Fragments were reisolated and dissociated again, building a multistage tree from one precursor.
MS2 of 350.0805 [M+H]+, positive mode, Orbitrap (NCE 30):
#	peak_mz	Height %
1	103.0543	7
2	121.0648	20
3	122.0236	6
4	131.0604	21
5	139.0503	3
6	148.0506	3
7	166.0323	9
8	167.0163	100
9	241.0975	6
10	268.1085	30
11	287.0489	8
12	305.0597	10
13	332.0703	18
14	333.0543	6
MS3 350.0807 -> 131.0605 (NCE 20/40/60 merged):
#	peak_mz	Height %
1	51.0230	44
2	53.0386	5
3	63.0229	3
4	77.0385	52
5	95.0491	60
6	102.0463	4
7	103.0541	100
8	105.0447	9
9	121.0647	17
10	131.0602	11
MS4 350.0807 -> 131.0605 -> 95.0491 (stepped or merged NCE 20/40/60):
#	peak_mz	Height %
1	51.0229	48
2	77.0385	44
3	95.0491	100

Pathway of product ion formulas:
C15H16N3O5S+ -(C7H9NO5S)-> C8H7N2+
Formula: C15H15N3O5S
Smiles: c1cc(S(N)(=O)=O)ccc1CCNC(=O)c1ccnc(C(=O)O)c1
